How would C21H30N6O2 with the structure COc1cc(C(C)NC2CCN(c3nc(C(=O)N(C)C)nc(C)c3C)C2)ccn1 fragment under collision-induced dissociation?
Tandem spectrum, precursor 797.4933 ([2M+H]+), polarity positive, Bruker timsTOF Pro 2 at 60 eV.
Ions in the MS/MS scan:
above 30% of base peak: m/z 399.250 [C21H31N6O2+]
5-30%: m/z 247.154 [C13H19N4O+]
below 5%: m/z 247.166 249.160 264.172
